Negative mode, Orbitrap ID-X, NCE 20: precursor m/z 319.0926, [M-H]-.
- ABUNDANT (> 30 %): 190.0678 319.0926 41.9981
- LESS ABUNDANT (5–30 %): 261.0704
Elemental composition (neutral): C13H18F2N2O3S
Structure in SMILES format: COCc1ncc(C(=O)NCC2(O)CCC(F)(F)CC2)s1
